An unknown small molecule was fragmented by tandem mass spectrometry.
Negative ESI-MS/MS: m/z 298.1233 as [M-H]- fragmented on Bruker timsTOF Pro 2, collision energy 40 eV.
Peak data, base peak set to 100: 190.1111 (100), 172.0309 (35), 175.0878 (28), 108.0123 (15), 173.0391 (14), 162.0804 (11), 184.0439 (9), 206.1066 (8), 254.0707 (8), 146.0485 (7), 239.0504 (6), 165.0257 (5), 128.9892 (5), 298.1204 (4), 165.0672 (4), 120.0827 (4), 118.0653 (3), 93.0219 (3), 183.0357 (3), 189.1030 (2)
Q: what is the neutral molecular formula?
C13H21N3O3S
SMILES:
N(CC)(CC(=C)C)C(=O)c1cc(S(=O)(=O)N(C)C)c[nH]1
